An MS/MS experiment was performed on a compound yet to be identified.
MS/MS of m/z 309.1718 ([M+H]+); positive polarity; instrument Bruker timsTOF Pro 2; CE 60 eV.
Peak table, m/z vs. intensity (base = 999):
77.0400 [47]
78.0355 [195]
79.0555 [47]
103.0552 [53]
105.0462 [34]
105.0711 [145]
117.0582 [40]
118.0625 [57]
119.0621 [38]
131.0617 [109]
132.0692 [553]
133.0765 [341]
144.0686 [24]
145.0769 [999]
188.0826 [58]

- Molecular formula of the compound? C18H20N4O
- Moieties: urea; benzene ring; pyridine; imidazole
- What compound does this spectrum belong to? 3-(2-{imidazo[1,2-a]pyridin-2-yl}ethyl)-1-(1-phenylethyl)urea
- Give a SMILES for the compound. CC(NC(=O)NCCc1cn2ccccc2n1)c1ccccc1
